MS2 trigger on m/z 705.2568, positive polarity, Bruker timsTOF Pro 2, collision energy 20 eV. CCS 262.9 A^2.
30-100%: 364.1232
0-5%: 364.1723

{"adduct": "[2M+Na]+", "neutral_mass": "341.1340", "formula": "C19H17F2N3O", "fragments": "364.1232 C19H17F2N3NaO+"}
